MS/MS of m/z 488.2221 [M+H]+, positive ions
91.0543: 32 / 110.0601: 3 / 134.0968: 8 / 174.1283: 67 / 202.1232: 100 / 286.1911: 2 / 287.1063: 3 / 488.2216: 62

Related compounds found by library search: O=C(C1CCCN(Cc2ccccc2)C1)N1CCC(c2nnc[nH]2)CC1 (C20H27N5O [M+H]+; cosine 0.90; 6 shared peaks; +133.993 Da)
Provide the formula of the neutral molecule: C25H33N3O5S
Double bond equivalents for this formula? 11
Identify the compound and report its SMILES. COc1ccc(OC)c(S(=O)(=O)N2CCN(C(=O)C3CCCN(Cc4ccccc4)C3)CC2)c1
Compound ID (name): 1-(1-benzylpiperidine-3-carbonyl)-4-(2,5-dimethoxybenzenesulfonyl)piperazine
Instrument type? Bruker timsTOF Pro 2
CE: 40 eV
CCS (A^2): 215.3
